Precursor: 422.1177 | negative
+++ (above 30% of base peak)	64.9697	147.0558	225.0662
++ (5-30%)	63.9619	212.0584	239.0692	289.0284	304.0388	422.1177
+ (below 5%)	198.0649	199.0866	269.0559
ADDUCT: [M-H]-
CANDIDATE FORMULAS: C22H21N3O4S (-0.7 ppm), C11H21ClF3N7O5 (+1.2 ppm), C15H27ClN5O3PS (-2.6 ppm); 105 CHNOPSFCl formulas within 5 ppm
FORMULA: C22H21N3O4S
PRECURSOR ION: C22H20N3O4S-
FRAGMENTS: 225.0662 C13H9N2O2-; 64.9697 HO2S-; 63.9619 O2S-
RDBE: 14
SMILES: Cc1ccc(CNS(=O)(=O)c2ccc3c(c2)C(=O)N(C)c2ncccc2O3)cc1C
INSTRUMENT: Orbitrap ID-X
COLLISION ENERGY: 45% (normalized)
